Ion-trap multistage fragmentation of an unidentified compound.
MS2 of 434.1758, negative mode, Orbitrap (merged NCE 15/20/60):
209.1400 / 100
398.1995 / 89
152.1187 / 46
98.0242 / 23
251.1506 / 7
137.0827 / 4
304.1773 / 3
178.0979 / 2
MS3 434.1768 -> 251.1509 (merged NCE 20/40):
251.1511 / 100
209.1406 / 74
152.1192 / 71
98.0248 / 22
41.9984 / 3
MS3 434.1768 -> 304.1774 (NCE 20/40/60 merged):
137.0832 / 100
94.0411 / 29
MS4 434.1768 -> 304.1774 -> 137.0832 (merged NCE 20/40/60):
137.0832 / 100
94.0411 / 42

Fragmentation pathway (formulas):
C21H26ClFN5O2- -(C9H7ClFN)-> C12H19N4O2-
Q: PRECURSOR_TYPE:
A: [M+Cl]-
Q: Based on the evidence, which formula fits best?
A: C21H26FN5O2
Q: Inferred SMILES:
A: C(C)(C)(C)Cc1cc(NC(=O)C(Cc2c[nH]c3cc(F)ccc23)NC(C)=O)n[nH]1
